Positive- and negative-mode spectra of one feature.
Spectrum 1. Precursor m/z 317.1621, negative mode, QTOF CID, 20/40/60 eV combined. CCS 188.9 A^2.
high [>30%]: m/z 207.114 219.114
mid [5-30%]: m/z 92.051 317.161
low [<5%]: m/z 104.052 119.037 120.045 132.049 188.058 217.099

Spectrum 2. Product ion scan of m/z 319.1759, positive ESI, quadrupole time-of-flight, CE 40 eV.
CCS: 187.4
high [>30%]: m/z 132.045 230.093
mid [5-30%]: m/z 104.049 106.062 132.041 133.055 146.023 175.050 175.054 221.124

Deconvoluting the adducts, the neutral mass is 318.1694 from 317.1621 as [M-H]-; 318.1686 from 319.1759 as [M+H]+.
{"formula": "C16H22N4O3", "fragments": "from the [M+H]+ precursor, 230.093 C12H12N3O2+; 133.055 C8H7NO+; 132.045 C8H6NO+; 104.049 C7H6N+", "smiles": "c1(CC)nnc(CNc2ccc(C(=O)NC(CC)CO)cc2)o1"}
